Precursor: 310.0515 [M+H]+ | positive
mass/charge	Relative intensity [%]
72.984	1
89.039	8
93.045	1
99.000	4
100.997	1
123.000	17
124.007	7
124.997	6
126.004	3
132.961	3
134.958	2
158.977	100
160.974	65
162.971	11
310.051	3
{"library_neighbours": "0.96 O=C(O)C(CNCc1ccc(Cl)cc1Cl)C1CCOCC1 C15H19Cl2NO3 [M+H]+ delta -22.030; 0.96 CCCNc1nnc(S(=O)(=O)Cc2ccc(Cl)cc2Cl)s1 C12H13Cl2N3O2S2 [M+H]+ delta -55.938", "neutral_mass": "309.0436", "formula": "C14H13Cl2N3O", "smiles": "Cc1cnc(C(=O)N(C)Cc2cccc(Cl)c2Cl)cn1", "instrument": "Bruker timsTOF Pro 2", "collision_energy": "20/40/60 eV combined", "ccs": "164.3"}
